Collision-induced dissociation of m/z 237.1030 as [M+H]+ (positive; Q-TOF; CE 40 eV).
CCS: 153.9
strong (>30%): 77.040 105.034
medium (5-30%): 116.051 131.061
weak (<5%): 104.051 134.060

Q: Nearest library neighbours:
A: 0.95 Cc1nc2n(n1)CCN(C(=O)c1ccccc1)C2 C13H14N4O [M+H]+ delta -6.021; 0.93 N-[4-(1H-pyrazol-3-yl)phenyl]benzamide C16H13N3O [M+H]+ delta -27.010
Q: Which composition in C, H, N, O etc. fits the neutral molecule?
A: C15H12N2O
Q: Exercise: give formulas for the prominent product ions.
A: 131.061 C8H7N2+, 105.034 C7H5O+, 77.040 C6H5+
Q: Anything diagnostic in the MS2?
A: 105.034 = benzoyl; 77.040 = phenyl
Q: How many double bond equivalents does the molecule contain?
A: 11
Q: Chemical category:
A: Organoheterocyclic compounds > Indoles and derivatives > Indoles
Q: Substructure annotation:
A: amide; benzene ring; indole
Q: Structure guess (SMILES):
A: O=C(Nc1ccc2[nH]ccc2c1)c1ccccc1
Q: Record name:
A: N-(1H-indol-5-yl)benzamide
